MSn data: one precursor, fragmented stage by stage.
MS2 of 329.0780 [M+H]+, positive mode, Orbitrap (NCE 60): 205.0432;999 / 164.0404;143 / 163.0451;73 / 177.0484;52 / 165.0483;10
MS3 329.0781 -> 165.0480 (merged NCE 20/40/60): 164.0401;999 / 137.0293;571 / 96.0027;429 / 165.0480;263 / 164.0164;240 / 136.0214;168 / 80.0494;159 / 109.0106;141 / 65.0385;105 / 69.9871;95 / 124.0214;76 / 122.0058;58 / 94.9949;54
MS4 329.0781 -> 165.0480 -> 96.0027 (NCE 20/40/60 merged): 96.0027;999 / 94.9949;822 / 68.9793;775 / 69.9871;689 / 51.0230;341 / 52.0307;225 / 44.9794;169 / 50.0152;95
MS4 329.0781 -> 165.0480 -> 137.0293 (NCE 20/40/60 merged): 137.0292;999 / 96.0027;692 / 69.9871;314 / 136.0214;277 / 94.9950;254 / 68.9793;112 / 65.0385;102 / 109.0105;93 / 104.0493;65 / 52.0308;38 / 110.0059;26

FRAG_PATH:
C17H17N2OS2+ -(C9H8OS)-> C8H9N2S+ -(CH2N)-> C7H7NS+
1. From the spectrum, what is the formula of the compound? C17H16N2OS2
2. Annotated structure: Cc1ccc(SCC(=O)Nc2ccc3nc(C)sc3c2)cc1
